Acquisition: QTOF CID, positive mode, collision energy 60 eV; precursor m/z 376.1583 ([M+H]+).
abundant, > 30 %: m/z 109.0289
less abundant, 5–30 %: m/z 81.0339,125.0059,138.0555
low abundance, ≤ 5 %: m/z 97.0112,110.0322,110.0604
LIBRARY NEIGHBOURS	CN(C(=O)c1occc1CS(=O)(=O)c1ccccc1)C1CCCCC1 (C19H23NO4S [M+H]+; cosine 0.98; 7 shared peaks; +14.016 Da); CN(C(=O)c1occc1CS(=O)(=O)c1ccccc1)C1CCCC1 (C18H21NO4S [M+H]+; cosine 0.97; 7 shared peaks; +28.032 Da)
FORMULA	C20H25NO4S
PRECURSOR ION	C20H26NO4S+
FRAGMENTS	138.0555 C7H8NO2+; 125.0059 C6H5OS+; 109.0289 C6H5O2+; 97.0112 C5H5S+; 81.0339 C5H5O+
SMILES	CC1CCC(N(C)C(=O)c2occc2CS(=O)(=O)c2ccccc2)CC1
